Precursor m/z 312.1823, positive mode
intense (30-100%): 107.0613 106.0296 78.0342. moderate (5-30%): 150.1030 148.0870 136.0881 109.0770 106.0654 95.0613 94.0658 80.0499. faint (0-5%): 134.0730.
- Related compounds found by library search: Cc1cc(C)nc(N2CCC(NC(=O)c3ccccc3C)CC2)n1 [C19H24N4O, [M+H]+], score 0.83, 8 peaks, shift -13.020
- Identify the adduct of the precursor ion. [M+H]+
- What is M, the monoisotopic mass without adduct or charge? 311.1746
- Possible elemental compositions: C17H21N5O (+1.3 ppm), C17H29NS2 (+2.8 ppm), C13H27ClFN3O2 (-8.2 ppm), C17H26FNOS (+10.0 ppm); 21 CHNOPSFCl formulas within 10 ppm
- Which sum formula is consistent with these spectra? C17H21N5O
- Molecular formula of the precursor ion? C17H22N5O+
- Give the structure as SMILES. Cc1cnc(C)c(N2CCCN(C(=O)c3ccncc3)CC2)n1
- Instrument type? Bruker timsTOF Pro 2
- Energy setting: 60 eV
- Collision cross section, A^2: 170.6
